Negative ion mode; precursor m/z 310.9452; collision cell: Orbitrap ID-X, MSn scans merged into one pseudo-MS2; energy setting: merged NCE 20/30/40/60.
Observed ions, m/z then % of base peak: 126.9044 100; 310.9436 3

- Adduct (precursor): [M-H]-
- Composition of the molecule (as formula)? C8H10ClIN2O
- Precursor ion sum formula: C8H9ClIN2O-
- Ring/double-bond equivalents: 4
- Annotated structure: CC(CO)Nc1cc(I)c(Cl)cn1
